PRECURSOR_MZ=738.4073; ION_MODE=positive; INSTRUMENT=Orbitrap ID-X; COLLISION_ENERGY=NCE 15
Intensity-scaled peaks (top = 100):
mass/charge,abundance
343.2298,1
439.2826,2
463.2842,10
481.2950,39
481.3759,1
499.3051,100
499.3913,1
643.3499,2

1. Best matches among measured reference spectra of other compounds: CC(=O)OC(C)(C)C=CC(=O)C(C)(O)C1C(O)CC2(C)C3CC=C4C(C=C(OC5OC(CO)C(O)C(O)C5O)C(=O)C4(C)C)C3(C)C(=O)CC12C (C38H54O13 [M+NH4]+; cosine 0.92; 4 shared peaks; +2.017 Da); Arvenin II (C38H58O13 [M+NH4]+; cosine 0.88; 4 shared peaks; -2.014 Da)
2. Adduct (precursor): [M+NH4]+
3. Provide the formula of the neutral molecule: C38H56O13
4. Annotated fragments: 499.3051 C30H43O6+; 481.2950 C30H41O5+; 463.2842 C30H39O4+
5. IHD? 11
6. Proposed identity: Arvenin I
7. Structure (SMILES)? CC(=O)OC(C)(C)C=CC(=O)C(C)(O)C1C(O)CC2(C)C3CC=C4C(CC(OC5OC(CO)C(O)C(O)C5O)C(=O)C4(C)C)C3(C)C(=O)CC12C
8. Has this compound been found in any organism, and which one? Citrullus colocynthis, Iberis umbellata
